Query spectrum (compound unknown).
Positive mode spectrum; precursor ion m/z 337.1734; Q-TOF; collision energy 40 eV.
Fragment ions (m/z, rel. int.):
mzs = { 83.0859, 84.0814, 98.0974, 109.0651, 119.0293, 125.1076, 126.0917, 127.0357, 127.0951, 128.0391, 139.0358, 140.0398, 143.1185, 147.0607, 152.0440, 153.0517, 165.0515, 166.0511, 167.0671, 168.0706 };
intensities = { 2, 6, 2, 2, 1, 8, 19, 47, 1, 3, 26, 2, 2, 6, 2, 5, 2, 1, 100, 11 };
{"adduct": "[M+H]+", "formula": "C18H22F2N2O2", "name": "1-(2,4-difluorophenyl)-N-(2,2-dimethyl-6-oxopiperidin-3-yl)cyclobutane-1-carboxamide", "smiles": "C1(=O)CCC(NC(=O)C2(c3ccc(F)cc3F)CCC2)C(C)(C)N1"}
